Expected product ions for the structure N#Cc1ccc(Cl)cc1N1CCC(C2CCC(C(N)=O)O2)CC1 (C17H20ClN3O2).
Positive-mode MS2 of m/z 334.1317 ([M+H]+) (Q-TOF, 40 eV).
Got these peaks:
strong (>30%): 165.0219 [C8H6ClN2+]
medium (5-30%): 107.0859 [C8H11+] 109.1017 [C8H13+] 152.1073 [C9H14NO+] 179.0378 [C9H8ClN2+] 271.1000 [C16H16ClN2+] 289.1106 [C16H18ClN2O+]
